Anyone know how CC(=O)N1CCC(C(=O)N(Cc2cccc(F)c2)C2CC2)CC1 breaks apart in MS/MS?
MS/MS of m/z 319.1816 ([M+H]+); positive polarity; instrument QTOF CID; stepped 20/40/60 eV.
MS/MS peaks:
82.065:0.02 83.029:0.04 84.081:0.48 94.065:0.06
109.045:0.50 112.076:1.00 126.092:0.20 150.092:0.02
154.087:0.26 166.103:0.30 167.112:0.07 209.129:0.03
319.182:0.50
